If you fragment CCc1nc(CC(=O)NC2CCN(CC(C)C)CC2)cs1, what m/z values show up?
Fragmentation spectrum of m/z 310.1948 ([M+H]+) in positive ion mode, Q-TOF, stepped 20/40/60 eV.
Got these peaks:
mz	Height %	annotation
310.196	100.0	C16H28N3OS+
140.144	54.1	C9H18N+
84.081	15.5	C5H10N+
154.033	13.3	C7H8NOS+
126.038	11.9	C6H8NS+
98.098	4.9	C6H12N+
157.171	4.0	C9H21N2+
153.049	3.2	C7H9N2S+
Ion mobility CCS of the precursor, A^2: 177.3
